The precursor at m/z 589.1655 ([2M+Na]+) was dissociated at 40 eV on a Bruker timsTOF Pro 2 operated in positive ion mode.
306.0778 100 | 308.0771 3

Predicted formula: C13H17NO4S.
